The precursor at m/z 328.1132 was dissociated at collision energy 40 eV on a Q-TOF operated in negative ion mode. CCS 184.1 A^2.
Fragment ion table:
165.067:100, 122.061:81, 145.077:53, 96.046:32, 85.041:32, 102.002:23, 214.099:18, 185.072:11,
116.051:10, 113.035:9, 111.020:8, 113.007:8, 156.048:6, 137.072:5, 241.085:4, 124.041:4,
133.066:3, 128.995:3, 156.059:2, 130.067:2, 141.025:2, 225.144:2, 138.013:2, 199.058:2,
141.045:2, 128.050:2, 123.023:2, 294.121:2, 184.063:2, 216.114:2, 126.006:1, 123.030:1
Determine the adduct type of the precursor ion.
[M-H]-
Molecular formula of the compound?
C17H19N3O2S
Which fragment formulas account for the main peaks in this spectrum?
214.099 C12H12N3O-, 185.072 C11H9N2O-, 165.067 C8H9N2O2-, 145.077 C9H9N2-, 122.061 C7H8NO-, 116.051 C8H6N-, 102.002 C3H4NOS-, 96.046 C5H6NO-
Which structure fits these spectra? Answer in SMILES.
C(=O)(NCc1cc2ccccc2[nH]1)C1CSC2(C)CCC(=O)N12
